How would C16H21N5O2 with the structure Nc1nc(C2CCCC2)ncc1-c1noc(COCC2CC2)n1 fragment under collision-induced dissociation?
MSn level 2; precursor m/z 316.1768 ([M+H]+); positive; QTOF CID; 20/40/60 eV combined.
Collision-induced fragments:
- 94.0406;28 C4H4N3+
- 147.0672;65
- 189.1145;597 C10H13N4+
- 204.1251;65 C10H14N5+
- 205.1113;48
- 216.1251;80 C11H14N5+
- 262.1305;39 C12H16N5O2+
- 316.1784;1000 C16H22N5O2+
Collision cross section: 185.1
